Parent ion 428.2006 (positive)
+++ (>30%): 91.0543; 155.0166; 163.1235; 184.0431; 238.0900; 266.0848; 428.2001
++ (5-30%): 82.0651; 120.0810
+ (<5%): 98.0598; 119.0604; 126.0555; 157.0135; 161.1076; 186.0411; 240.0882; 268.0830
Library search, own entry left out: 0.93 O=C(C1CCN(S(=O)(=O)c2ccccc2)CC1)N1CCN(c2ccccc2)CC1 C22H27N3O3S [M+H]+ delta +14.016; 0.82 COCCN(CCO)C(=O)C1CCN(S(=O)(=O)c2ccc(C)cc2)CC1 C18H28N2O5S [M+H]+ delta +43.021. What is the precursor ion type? [M+H]+. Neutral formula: C23H29N3O3S. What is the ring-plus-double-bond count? 11. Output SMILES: N1(c2ccccc2)CCN(C(=O)C2CCN(S(=O)(=O)c3ccc(C)cc3)CC2)CC1. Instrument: Bruker timsTOF Pro 2. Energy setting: 20/40/60 eV combined. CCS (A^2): 196.4.
